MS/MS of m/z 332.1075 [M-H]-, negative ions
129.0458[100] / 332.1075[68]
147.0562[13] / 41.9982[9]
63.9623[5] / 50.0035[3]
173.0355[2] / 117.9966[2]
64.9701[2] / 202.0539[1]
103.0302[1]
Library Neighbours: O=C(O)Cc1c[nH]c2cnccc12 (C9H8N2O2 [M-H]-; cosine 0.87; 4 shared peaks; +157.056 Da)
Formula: C16H19N3O3S
Fragments: 129.0458 C8H5N2-; 63.9623 O2S-; 41.9982 CNO-
Groups: amide, sulfone, pyridine
Smiles: CC1(C)CC(NC(=O)c2ccnc3ccncc23)CCS1(=O)=O
Instrument: Orbitrap ID-X, MSn scans merged into one pseudo-MS2
Collision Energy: NCE 20/40/45/60 merged
